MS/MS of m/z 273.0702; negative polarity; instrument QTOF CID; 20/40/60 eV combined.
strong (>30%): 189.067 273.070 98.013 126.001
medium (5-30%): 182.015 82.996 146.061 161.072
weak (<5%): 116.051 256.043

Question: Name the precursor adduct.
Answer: [M-H]-
Question: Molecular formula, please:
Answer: C14H14N2O2S
Question: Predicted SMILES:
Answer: NC(=O)C(Cc1ccccc1)NC(=O)c1cccs1
